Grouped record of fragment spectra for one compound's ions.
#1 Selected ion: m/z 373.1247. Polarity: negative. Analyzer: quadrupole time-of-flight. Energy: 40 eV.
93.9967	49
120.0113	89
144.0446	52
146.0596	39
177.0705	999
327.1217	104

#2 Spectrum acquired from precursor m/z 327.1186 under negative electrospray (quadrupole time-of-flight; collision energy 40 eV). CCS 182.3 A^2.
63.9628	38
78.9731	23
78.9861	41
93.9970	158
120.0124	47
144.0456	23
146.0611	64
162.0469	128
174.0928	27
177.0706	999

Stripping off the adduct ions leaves 328.1265 from 373.1247 as [M+HCOO]-; 328.1259 from 327.1186 as [M-H]-.
{"formula": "C15H21FN2O3S", "fragments": "from the [M+HCOO]- precursor, 177.0705 C6H13N2O2S-; 146.0596 C9H8NO-; 144.0446 C9H6NO-; 93.9967 CH4NO2S-", "smiles": "c1ccc(CCC(=O)N2CCC(NS(C)(=O)=O)CC2)c(F)c1"}
